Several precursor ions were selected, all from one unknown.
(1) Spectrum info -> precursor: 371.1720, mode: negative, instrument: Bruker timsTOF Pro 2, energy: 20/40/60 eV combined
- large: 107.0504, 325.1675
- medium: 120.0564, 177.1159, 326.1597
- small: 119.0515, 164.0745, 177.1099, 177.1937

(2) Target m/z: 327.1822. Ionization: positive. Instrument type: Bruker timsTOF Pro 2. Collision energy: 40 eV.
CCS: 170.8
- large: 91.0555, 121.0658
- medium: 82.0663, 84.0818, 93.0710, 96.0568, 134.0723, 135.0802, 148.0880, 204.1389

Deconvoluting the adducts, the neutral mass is 326.1738 from 371.1720 as [M+HCOO]-, 326.1749 from 327.1822 as [M+H]+.
Q: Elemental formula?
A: C18H22N4O2
Q: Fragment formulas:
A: from the [M+HCOO]- precursor, 325.1675 C18H21N4O2-; 177.1159 C9H13N4-; 120.0564 C6H6N3-; 119.0515 C8H7O-; 107.0504 C7H7O-
Q: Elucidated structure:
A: Cc1ccccc1OCC(=O)N1CCC(Nc2cccnn2)CC1
